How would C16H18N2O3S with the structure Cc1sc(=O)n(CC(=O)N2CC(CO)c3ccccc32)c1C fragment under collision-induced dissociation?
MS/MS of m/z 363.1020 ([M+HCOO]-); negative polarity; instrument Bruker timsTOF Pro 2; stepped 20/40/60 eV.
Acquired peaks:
strong (>30%): 287.085 168.012
medium (5-30%): 317.095 186.023 108.045
weak (<5%): 140.014 85.012
CCS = 196.9
